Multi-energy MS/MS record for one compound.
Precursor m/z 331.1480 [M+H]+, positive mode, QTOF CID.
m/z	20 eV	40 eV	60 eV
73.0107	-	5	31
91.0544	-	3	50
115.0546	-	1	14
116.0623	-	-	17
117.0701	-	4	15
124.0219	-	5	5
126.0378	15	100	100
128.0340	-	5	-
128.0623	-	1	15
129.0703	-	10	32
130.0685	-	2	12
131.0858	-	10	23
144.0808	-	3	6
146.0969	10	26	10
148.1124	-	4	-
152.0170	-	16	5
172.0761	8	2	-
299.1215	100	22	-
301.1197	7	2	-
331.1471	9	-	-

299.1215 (C17H19N2OS+) rules the low-energy spectrum, and 126.0378 (C6H8NS+) rules the high-energy one.
Write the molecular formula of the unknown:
C18H22N2O2S
Translate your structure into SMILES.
COC(C)c1nc(C)c(C(=O)N2CCc3ccccc3CC2)s1
